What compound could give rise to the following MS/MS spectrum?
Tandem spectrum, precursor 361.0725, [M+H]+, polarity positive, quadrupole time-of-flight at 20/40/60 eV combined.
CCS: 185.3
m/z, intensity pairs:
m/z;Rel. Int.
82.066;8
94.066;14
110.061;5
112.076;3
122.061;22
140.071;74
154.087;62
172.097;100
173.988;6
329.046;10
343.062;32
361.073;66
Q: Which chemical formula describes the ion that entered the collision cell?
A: C15H19Cl2N2O4+
Q: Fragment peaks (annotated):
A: 343.062 C15H17Cl2N2O3+, 329.046 C14H15Cl2N2O3+, 172.097 C8H14NO3+, 154.087 C8H12NO2+, 140.071 C7H10NO2+, 122.061 C7H8NO+, 94.066 C6H8N+, 82.066 C5H8N+
Q: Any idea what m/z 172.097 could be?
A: C8H14NO3+
Q: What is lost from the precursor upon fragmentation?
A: H2O (water) to 343.062; CH4O (methanol) to 329.046
Q: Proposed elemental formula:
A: C15H18Cl2N2O4
Q: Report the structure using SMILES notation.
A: COC(=O)C1CC(O)CN(CC(=O)Nc2cc(Cl)ccc2Cl)C1
